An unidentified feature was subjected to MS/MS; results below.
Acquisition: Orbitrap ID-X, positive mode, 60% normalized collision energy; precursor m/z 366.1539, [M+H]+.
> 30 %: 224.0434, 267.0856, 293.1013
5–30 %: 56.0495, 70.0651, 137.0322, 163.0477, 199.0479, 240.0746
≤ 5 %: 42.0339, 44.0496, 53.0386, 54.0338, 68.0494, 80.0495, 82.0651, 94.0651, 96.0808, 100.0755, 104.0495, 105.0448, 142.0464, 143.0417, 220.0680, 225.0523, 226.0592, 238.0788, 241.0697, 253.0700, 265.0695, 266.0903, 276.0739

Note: [M+H]+ assumed; M = 366.1539 - 1.0073 = 365.1466 Da.
35 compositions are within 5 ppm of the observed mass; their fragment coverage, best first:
C12H24FN7OS2 -0.4 ppm, 100%
C12H24N5O6P +0.6 ppm, 100%
C17H18F3N5O +0.8 ppm, 100%
C11H20FN7O6 +2.0 ppm, 100%
No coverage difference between C17H18F3N5O and C12H24N5O6P was observed; formula = C17H18F3N5O (+0.8 ppm, RDBE 10).
Reading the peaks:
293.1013 C14H12F3N4+, loss of C3H7NO
267.0856 C12H10F3N4+, loss of C5H9NO
240.0746 C11H9F3N3+, loss of C6H10N2O
224.0434 C10H5F3N3+, loss of C7H14N2O
199.0479 C9H6F3N2+, loss of C8H13N3O
70.0651 C4H8N+, loss of C13H11F3N4O
56.0495 C3H6N+, loss of C14H13F3N4O
Assign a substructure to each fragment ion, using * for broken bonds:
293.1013 *CCN(CC*)c1cc(C(F)(F)F)nc(-c2cccnc2)n1
224.0434 *c1cc(C(F)(F)F)nc(-c2cccnc2)n1
Best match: N1(c2cc(C(F)(F)F)nc(-c3cccnc3)n2)CCN(C2COC2)CC1 [C17H18F3N5O]
